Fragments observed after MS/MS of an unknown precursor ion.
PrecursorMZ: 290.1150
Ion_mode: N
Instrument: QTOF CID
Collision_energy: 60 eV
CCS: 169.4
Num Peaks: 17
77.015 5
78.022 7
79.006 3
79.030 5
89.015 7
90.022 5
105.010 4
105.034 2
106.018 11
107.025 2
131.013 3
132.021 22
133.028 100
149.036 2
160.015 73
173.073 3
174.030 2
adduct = [M-H]-
formula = C14H17N3O4
smiles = Cc1noc2ncc(NC(=O)CC(C)(C)CC(=O)O)cc12
